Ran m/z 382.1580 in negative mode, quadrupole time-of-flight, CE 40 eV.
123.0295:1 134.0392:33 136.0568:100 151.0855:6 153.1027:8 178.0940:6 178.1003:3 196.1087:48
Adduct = [M+HCOO]-
Candidate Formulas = C11H23N5O7 (+0.1 ppm), C17H21F2N3O2 (-1.1 ppm), C10H18F3N9O (+3.4 ppm), C14H22F3N3O3 (-4.5 ppm); 37 CHNOPSFCl formulas within 10 ppm
Formula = C17H21F2N3O2
Smiles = O=C(NCCc1ccc(F)cc1F)NCC1CC(=O)N(C2CC2)C1
